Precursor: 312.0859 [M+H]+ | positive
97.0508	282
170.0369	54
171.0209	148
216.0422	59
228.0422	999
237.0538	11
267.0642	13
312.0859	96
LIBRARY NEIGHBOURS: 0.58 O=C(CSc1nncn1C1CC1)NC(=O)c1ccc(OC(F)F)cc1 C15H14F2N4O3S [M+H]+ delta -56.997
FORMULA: C12H14ClN5O3
RDBE: 8
GROUPS: amide; methoxy; benzene ring; aryl chloride
SMILES: COc1cc(CNc2ncn[nH]2)cc(Cl)c1OCC(N)=O
NAME: 2-{2-chloro-6-methoxy-4-[(1H-1,2,4-triazol-3-ylamino)methyl]phenoxy}acetamide
INSTRUMENT: Orbitrap ID-X
COLLISION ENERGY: NCE 20
